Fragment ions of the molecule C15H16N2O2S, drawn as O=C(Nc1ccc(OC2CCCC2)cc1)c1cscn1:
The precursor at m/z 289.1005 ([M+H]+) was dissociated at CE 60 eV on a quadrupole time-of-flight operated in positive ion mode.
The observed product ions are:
strong (>30%): 111.986 [C4H2NOS+] 83.991 [C3H2NS+]
medium (5-30%): 109.053 [C6H7NO+]
weak (<5%): 203.028 [C10H7N2OS+] 80.050 [C5H6N+] 93.034 [C6H5O+]
CCS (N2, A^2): 172.7
